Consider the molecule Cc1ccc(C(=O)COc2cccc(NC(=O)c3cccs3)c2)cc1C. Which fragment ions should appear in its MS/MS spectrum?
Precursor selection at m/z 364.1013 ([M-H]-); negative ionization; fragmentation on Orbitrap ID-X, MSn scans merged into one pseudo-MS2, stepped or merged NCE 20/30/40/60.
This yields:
>30%: [82.9954 [C4H3S-]; 92.0502 [C6H6N-]; 134.0242 [C7H4NO2-]; 216.0115 [C11H6NO2S-]; 292.0065; 364.0990 [C21H18NO3S-]]
5-30%: [41.9982 [CNO-]; 133.0653 [C9H9O-]; 184.0396; 188.0168 [C10H6NOS-]; 217.0190 [C11H7NO2S-]]
